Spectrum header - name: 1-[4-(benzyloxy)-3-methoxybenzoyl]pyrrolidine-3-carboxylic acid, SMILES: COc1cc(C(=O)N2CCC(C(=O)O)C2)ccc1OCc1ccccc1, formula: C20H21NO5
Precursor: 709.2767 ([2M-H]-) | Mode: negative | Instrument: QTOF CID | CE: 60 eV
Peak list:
163.027 4 C8H5NO3-
178.051 100 C9H8NO3-
218.082 9 C12H12NO3-
310.145 15 C19H20NO3-
354.133 26 C20H20NO5-
CCS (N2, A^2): 259.9
